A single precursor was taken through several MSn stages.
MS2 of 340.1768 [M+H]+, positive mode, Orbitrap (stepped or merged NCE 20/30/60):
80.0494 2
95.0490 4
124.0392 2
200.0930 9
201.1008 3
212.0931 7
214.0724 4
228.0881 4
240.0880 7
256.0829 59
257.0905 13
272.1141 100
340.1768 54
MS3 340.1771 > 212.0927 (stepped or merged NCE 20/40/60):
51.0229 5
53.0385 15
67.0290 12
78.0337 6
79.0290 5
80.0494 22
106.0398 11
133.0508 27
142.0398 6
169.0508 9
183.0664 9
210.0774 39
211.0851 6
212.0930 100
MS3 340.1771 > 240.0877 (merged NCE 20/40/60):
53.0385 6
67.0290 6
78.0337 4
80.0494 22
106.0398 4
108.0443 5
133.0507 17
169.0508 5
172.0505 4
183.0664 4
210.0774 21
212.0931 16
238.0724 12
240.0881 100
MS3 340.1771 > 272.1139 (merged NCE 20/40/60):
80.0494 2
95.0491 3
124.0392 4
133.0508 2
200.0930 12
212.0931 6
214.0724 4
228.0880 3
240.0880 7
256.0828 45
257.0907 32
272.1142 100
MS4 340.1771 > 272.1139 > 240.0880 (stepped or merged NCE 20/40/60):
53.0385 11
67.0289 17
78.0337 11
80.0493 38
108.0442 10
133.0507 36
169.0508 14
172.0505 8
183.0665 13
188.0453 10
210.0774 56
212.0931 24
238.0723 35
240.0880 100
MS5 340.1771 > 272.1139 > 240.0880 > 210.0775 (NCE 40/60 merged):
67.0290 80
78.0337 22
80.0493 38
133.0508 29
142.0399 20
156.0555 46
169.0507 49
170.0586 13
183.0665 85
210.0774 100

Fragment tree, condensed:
C18H22N5O2+ -(C7H12O2)-> C11H10N5+
C18H22N5O2+ -(C6H12O)-> C12H10N5O+
C18H22N5O2+ -(C5H8)-> C13H14N5O2+ -(CH4O)-> C12H10N5O+ -(CH2O)-> C11H8N5+
1. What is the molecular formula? C18H21N5O2
2. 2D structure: COc1ccc(Nc2ncnc3c2ncn3C)cc1OC1CCCC1
